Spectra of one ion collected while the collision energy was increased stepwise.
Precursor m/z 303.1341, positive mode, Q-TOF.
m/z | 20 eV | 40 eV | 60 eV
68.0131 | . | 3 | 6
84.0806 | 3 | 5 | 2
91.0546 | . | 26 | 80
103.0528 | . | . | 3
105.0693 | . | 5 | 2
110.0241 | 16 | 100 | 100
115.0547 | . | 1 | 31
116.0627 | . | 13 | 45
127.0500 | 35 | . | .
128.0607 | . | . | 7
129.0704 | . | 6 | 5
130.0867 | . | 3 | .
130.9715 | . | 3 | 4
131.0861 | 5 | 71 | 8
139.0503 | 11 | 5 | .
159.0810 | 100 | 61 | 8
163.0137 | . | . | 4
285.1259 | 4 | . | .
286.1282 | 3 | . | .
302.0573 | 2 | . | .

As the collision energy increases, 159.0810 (C11H11O+) gives way to 110.0241 (C5H4NO2+) as the dominant ion.
{"adduct": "[M+H]+", "fragments": "159.0810 C11H11O+; 139.0503 C6H7N2O2+; 131.0861 C10H11+; 127.0500 C5H7N2O2+; 116.0627 C9H8+; 115.0547 C9H7+; 110.0241 C5H4NO2+; 91.0546 C7H7+", "formula": "C16H18N2O4", "smiles": "Cc1cccc(CC(CNC(=O)c2ncoc2C)C(=O)O)c1"}
